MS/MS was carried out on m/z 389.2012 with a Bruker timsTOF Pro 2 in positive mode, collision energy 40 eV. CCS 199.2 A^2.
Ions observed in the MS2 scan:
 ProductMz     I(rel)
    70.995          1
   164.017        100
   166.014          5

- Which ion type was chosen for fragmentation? [M+H]+
- Which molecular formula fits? C20H28N4O2S
- Fragment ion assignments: 164.017 C8H6NOS+
- Key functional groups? tertiary amine; urea; piperidine; furan; thiazole
- Give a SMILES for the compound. O=C(NC1CCCCC1)NC1CCN(Cc2cnc(-c3ccco3)s2)CC1
